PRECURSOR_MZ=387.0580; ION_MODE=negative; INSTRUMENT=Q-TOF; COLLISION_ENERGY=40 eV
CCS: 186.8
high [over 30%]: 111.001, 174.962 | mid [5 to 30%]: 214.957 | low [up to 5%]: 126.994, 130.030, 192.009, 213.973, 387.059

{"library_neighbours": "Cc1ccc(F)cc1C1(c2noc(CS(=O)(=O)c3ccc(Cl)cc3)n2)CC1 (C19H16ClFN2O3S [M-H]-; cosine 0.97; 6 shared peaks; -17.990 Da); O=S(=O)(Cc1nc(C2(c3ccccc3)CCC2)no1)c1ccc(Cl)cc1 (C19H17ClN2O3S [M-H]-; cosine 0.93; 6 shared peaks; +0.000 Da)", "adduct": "[M-H]-", "candidate_formulas": "C19H17ClN2O3S (+1.1 ppm), C10H18F5N2O4PS (+2.0 ppm), C15H15F3N4OS2 (+3.4 ppm), C10H15F6N2O5P (+7.7 ppm), C14H15Cl2FN6O2 (+9.1 ppm); 212 CHNOPSFCl formulas within 10 ppm", "formula": "C19H17ClN2O3S", "fragments": "174.962 C6H4ClO2S-, 111.001 C6H4Cl-", "smiles": "O=S(=O)(Cc1nc(C2CCCc3ccccc32)no1)c1ccc(Cl)cc1", "name": "5-[(4-chlorobenzenesulfonyl)methyl]-3-(1,2,3,4-tetrahydronaphthalen-1-yl)-1,2,4-oxadiazole"}
